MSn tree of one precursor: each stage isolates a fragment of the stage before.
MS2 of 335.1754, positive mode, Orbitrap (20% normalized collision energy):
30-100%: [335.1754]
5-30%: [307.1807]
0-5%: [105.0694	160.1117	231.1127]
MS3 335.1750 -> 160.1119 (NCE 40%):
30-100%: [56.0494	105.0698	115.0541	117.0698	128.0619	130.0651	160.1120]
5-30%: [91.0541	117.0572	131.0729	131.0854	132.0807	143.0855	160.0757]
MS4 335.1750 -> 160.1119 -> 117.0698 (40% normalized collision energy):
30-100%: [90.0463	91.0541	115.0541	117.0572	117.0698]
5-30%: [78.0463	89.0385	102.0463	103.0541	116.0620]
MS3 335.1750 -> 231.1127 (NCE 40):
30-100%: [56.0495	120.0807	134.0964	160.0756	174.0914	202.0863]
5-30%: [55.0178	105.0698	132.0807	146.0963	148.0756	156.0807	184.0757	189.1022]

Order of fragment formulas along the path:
C21H23N2O2+ -(C10H9NO2)-> C11H14N+ -(C2H5N)-> C9H9+
C21H23N2O2+ -(C8H8)-> C13H15N2O2+
1. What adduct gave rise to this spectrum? [M+H]+
2. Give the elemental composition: C21H22N2O2
3. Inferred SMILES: c1ccc2c(c1)CN(C1CC(=O)N(c3ccc(C)c(C)c3)C1=O)CC2
